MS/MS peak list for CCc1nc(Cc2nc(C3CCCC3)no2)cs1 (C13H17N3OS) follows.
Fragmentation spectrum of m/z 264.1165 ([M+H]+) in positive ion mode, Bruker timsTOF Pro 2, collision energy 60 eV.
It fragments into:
msms <- data.frame(mz = c(67.055, 70.996, 83.061, 94.066, 111.092, 126.038),
  RelativeIntensity = c(26, 999, 51, 44, 24, 287))
